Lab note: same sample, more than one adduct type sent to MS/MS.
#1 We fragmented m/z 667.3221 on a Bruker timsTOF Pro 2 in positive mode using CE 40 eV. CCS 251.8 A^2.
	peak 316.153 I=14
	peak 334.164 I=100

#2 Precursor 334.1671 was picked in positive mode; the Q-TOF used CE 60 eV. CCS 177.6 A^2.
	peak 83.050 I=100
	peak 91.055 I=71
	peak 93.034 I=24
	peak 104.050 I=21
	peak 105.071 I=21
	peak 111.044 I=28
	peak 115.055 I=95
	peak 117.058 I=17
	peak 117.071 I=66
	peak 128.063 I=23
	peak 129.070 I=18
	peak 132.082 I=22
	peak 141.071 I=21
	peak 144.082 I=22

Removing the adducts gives 333.1574 from 667.3221 as [2M+H]+; 333.1598 from 334.1671 as [M+H]+.
So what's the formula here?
C18H23NO5
Which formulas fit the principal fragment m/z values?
from the [M+H]+ precursor, 117.071 C9H9+, 115.055 C9H7+, 111.044 C6H7O2+, 91.055 C7H7+, 83.050 C5H7O+
Compound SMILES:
CC1(c2ccccc2)CN(C(=O)C2=CC(O)C(O)C(O)C2)CCO1
